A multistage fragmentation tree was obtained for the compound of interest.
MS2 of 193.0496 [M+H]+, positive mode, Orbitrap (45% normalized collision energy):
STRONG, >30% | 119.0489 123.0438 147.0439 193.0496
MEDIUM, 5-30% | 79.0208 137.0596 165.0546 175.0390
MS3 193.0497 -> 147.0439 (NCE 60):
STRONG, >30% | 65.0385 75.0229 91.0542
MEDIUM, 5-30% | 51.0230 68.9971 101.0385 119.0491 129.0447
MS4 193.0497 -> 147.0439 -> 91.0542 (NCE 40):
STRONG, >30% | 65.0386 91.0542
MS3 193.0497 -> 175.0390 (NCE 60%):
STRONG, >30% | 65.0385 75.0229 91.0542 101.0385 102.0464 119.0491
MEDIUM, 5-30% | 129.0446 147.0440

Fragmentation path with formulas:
C10H9O4+ -(CH2O2)-> C9H7O2+ -(C2O2)-> C7H7+
C10H9O4+ -(H2O)-> C10H7O3+
Formula: C10H8O4
Class: Benzenoids > Naphthalenes > Naphthols and derivatives
Np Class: Polyketides; Naphthalenes; Naphthalenes and derivatives
Smiles: c1(O)cc(O)c2c(O)cc(O)cc2c1
Name: 1,3,6,8-Tetrahydroxynaphthalene
